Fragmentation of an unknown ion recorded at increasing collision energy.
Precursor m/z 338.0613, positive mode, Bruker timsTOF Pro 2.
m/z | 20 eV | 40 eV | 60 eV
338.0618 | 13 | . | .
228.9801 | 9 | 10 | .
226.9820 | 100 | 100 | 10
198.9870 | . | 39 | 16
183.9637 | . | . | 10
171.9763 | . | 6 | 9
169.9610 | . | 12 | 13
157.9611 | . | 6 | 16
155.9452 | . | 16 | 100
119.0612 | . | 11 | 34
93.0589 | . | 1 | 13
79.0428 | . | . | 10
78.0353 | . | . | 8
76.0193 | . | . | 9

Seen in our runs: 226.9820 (C8H8BrN2O+) tops the low-energy scan, 155.9452 (C5H3BrN+) tops the high-energy scan.
Adduct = [M+H]+
Formula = C13H16BrN5O
Smiles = CCn1cc(NC(=O)c2cc(Br)cnc2N(C)C)cn1
